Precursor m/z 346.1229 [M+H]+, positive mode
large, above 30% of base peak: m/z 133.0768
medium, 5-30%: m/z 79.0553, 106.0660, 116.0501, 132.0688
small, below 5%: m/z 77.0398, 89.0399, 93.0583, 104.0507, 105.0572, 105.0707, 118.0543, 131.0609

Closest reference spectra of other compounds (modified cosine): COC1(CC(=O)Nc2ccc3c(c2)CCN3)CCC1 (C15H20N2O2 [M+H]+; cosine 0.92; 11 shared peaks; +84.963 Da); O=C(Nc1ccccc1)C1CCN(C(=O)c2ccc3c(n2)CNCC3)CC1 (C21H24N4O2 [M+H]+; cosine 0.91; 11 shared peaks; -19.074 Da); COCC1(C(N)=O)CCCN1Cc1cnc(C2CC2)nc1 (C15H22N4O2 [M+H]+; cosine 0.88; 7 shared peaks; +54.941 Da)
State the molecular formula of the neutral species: C17H19N3O3S
Looking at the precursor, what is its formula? C17H20N3O3S+
Give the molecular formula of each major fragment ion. 133.0768 C8H9N2+, 132.0688 C8H8N2+, 106.0660 C7H8N+
Diagnostic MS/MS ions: 77.0398 = phenyl
Best-matching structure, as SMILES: c1cc(NS(=O)(=O)c2cc(C)ccc2C)cc2c1N(C(N)=O)CC2
Which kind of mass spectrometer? Bruker timsTOF Pro 2
Collision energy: 60 eV
Collision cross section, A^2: 189.9
